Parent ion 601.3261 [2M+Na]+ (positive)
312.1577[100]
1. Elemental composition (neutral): C17H23NO3
2. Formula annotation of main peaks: 312.1577 C17H23NNaO3+
3. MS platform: Bruker timsTOF Pro 2
4. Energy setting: stepped 20/40/60 eV
5. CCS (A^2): 233.7
